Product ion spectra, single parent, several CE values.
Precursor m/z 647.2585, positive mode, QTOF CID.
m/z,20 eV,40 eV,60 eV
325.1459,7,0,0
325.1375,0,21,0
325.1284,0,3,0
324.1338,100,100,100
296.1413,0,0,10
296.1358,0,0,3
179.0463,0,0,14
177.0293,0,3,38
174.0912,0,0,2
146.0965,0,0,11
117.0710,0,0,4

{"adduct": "[2M+H]+", "fragments": "324.1338 C18H18N3O3+, 296.1413 C17H18N3O2+, 179.0463 C8H7N2O3+, 177.0293 C8H5N2O3+, 146.0965 C10H12N+", "formula": "C18H17N3O3", "smiles": "O=C1COc2ncc(C(=O)N3CCC(c4ccccc4)C3)cc2N1", "name": "7-(3-phenylpyrrolidine-1-carbonyl)-1H,2H,3H-pyrido[2,3-b][1,4]oxazin-2-one"}
